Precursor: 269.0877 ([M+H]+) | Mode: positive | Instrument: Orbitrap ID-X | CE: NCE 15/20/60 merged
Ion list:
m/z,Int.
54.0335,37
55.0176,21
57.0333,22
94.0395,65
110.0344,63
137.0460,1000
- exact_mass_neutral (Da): 268.0808
- Formula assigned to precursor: C10H13N4O5+
- Note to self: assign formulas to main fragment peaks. 137.0460 C5H5N4O+
- Suggest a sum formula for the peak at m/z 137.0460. C5H5N4O+
- What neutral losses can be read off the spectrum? C5H8O4 (an anhydropentose) to 137.0460
- Which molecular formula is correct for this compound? C10H12N4O5
- Double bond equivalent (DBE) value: 7
- Assign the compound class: Pyrazolo3,4-dpyrimidine glycosides
- Groups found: alcohol; pyrazole; pyrimidine
- Compound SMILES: OCC1OC(n2ncc3c(O)ncnc32)C(O)C1O
